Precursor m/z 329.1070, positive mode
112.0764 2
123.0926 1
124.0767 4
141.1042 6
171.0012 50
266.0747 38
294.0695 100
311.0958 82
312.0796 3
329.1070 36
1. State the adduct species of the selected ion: [M+H]+
2. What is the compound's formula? C15H18ClFN2O3
3. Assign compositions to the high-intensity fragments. 312.0796 C15H16ClFNO3+, 311.0958 C15H17ClFN2O2+, 294.0695 C15H14ClFNO2+, 266.0747 C14H14ClFNO+, 171.0012 C8H5ClFO+, 141.1042 C7H13N2O+
4. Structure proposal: Cc1ccc(C(=O)N2CCCC(O)(CC(N)=O)C2)c(F)c1Cl
5. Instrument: Bruker timsTOF Pro 2
6. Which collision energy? 20 eV
7. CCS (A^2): 171.0
